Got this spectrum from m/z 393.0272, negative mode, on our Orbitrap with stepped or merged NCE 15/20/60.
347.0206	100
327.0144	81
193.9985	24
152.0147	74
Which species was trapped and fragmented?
[M+HCOO]-
Calc. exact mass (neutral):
348.0289
Neutral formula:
C14H9ClF4N2O2
What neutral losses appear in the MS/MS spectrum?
CH2O2 (formic acid from the adduct) to 347.0206
How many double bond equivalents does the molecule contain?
9
Structure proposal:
O=C(Nc1ccc(Cl)c(C(F)(F)F)c1)Nc1ccc(O)cc1F
